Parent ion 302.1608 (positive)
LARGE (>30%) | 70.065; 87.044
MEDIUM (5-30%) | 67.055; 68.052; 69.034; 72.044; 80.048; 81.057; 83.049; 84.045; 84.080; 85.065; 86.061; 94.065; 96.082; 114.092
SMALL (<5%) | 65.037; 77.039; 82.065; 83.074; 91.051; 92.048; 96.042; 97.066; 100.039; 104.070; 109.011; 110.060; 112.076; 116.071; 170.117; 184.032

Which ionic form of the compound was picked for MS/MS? [M+H]+. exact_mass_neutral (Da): 301.1525. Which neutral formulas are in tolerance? C11H24FNO7 (-0.5 ppm), C7H21ClFN9O (-2.1 ppm), C14H23NO6 (+3.3 ppm), C10H22F3N5S (-4.2 ppm), C9H25Cl2N7 (-4.4 ppm); 21 CHNOPSFCl formulas within 10 ppm. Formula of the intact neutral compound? C14H23NO6. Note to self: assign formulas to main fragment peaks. 114.092 C6H12NO+, 96.082 C6H10N+, 94.065 C6H8N+, 87.044 C4H7O2+, 85.065 C5H9O+, 83.049 C5H7O+, 70.065 C4H8N+, 67.055 C5H7+. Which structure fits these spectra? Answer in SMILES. COC(=O)CCN(CC1CCCO1)C(=O)C1COCCO1. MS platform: Bruker timsTOF Pro 2. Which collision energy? 60 eV. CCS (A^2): 165.9.
